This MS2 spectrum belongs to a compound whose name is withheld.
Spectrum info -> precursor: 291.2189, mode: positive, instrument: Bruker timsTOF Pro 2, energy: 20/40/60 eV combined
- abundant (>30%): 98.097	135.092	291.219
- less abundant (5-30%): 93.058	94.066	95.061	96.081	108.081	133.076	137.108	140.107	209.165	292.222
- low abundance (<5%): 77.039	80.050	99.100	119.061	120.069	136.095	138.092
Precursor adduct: [M+H]+. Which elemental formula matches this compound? C16H26N4O. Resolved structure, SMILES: CC(=O)N1CCC(CN2CCCC2c2cnn(C)c2)CC1.
